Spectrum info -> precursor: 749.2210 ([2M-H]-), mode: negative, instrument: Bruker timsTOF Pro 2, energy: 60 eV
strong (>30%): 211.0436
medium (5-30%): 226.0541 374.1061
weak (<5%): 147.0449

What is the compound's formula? C19H21NO5S. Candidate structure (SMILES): CC1(C)Cc2cc(S(=O)(=O)NC(Cc3ccccc3)C(=O)O)ccc2O1.
